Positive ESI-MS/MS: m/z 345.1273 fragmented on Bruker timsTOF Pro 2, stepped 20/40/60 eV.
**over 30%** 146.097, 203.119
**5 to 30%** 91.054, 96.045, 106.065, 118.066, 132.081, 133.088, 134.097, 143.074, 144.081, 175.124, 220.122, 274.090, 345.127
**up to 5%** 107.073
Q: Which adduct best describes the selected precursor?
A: [M+H]+
Q: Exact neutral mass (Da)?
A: 344.1195
Q: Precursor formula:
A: C18H21N2O3S+
Q: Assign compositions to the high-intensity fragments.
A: 203.119 C12H15N2O+, 146.097 C10H12N+, 96.045 C5H6NO+
Q: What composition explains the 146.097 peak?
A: C10H12N+
Q: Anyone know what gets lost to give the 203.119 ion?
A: C6H6O2S
Q: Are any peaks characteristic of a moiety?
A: 91.054 = benzyl/tropylium
Q: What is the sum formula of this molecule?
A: C18H20N2O3S
Q: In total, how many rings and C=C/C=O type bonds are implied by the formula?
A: 10
Q: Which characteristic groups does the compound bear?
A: lactam, aniline nitrogen, benzene ring
Q: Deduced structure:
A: CN1CCC(Nc2cccc(CS(=O)(=O)c3ccccc3)c2)C1=O
